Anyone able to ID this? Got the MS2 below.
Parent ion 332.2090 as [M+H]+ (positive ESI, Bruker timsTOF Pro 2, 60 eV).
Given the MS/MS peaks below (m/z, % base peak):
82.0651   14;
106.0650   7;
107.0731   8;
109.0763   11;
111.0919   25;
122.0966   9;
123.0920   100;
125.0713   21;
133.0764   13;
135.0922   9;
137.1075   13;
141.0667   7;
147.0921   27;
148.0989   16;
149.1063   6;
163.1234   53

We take [M+H]+, so the intact neutral weighs 332.2090 - 1.0073 = 331.2017 Da.
Within 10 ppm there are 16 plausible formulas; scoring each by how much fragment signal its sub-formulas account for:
C14H26FN5O3 -0.7 ppm, 86%
C17H25N5O2 +2.7 ppm, 93%
C12H23F2N9 -8.2 ppm, 90%
Unlike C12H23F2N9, C17H25N5O2 can explain m/z 141.0667, namely as C6H9N2O2+.
C17H25N5O2 (+2.7 ppm, RDBE 8) gives the best fit to the product ions.
Reading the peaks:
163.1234 C10H15N2+, loss of C7H11N3O2
148.0989 C9H12N2+, loss of C8H14N3O2
147.0921 C9H11N2+, loss of C8H15N3O2
125.0713 C6H9N2O+, loss of C11H17N3O
123.0920 C7H11N2+, loss of C10H15N3O2
111.0919 C6H11N2+, loss of C11H15N3O2
82.0651 C5H8N+, loss of C12H18N4O2
Each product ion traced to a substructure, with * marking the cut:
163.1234 *CCCC(*)c1c(C)nn(C)c1C
148.0989 *CCC(*)c1c(C)nn(C)c1C
147.0921 *CCC(*)c1c(C)nn(C)c1C
123.0920 *C(*)c1c(C)nn(C)c1C
Formula C17H25N5O2 - structure C1(c2c(C)nn(C)c2C)CCCN1Cc1cc(=O)n(C)c(=O)n1C.
